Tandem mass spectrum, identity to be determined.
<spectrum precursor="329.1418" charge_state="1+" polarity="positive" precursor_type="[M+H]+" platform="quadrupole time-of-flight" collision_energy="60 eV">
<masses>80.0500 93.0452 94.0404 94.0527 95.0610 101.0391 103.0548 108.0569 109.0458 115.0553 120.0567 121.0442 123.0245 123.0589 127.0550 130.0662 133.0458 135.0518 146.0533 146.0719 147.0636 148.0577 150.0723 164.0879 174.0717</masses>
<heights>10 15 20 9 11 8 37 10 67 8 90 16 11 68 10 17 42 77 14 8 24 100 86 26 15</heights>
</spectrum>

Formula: C17H17FN4O2
Smiles: O=c1cc(CN2CCOC(c3ccccc3F)C2)[nH]c2ccnn12
